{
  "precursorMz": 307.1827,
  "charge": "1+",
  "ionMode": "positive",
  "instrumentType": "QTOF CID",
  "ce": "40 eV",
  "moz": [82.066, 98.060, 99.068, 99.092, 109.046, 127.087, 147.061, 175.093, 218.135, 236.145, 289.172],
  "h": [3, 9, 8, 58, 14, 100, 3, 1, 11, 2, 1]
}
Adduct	[M+H]+
Neutral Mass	306.1744
Precursor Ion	C17H24FN2O2+
Fragments	218.135 C14H17FN+, 147.061 C10H8F+, 127.087 C6H11N2O+, 109.046 C7H6F+, 99.092 C5H11N2+, 99.068 C5H9NO+, 98.060 C5H8NO+
Diagnostic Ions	109.046 = fluorobenzyl
Formula	C17H23FN2O2
Rdbe	7
Groups	lactam, alcohol, tertiary amine, benzene ring, piperidine, aryl fluoride
Smiles	CN1CCC(N2CCC(O)(Cc3cccc(F)c3)CC2)C1=O
